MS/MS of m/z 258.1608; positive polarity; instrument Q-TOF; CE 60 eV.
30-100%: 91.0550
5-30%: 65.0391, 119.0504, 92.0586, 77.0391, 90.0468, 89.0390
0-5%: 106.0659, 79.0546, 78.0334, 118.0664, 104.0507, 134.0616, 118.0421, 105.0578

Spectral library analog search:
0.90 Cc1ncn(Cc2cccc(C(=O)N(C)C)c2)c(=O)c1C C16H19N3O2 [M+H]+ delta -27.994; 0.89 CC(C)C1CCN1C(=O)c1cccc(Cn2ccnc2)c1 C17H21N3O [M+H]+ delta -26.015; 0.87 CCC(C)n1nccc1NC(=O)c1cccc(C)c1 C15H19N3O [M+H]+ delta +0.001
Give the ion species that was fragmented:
[M+H]+
Formula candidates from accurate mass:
C15H19N3O (+2.8 ppm), C13H24NO2P (-3.7 ppm), C14H24ClNO (-4.3 ppm), C10H19F4N3 (+7.8 ppm); 8 CHNOPSFCl formulas within 10 ppm
What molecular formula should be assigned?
C15H19N3O
Annotate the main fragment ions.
119.0504 C8H7O+; 91.0550 C7H7+; 90.0468 C7H6+; 89.0390 C7H5+; 77.0391 C6H5+
Can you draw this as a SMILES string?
CCNC(=O)c1cccc(Cn2nc(C)cc2C)c1
